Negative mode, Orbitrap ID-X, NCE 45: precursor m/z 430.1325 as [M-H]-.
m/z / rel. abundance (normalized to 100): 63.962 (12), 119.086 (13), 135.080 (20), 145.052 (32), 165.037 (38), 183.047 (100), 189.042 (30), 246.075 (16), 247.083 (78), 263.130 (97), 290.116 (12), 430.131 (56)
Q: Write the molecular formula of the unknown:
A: C22H25NO6S
Q: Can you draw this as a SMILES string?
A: COCCOC(=O)c1c(C)oc2ccc(NS(=O)(=O)c3c(C)cc(C)cc3C)cc12
